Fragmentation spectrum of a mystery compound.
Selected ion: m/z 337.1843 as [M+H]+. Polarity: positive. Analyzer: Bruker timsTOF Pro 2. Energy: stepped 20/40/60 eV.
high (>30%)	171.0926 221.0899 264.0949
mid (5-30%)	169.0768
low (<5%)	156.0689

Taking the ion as [M+H]+, the neutral mass is 337.1843 - 1.0073 = 336.1770 Da.
Entry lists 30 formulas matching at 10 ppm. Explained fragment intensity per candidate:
C12H20N10O2 -0.1 ppm, 100%
C14H23F3N4O2 -0.9 ppm, 100%
C17H22F2N4O +2.5 ppm, 100%
C10H19F3N10 +7.1 ppm, 100%
Spectrum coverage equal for C17H22F2N4O and C12H20N10O2. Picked C17H22F2N4O, +2.5 ppm, RDBE 8.
Breaking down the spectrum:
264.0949 C13H12F2N3O+, loss of C4H11N
221.0899 C12H11F2N2+, loss of C5H12N2O
The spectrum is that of 1-{2-[1-(difluoromethyl)-1H-imidazol-2-yl]-1-phenylethyl}-3-methyl-3-(propan-2-yl)urea, C17H22F2N4O, SMILES CC(C)N(C)C(=O)NC(Cc1nccn1C(F)F)c1ccccc1.
